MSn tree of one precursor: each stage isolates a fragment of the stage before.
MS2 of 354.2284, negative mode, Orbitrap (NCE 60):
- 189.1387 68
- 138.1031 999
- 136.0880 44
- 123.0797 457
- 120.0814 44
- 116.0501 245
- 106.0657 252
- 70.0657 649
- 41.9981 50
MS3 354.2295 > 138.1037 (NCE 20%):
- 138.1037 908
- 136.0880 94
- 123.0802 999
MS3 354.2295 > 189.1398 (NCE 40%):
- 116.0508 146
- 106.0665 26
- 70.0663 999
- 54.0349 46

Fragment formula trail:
C20H28N5O- -(C13H16N2O)-> C7H12N3-
C20H28N5O- -(C8H11N3O)-> C12H17N2-
Identify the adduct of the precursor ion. [M-H]-
Formula: C20H29N5O
Annotation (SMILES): CCCc1cc(NC(=O)N2Cc3ccccc3N(C)CC2CC)n(C)n1
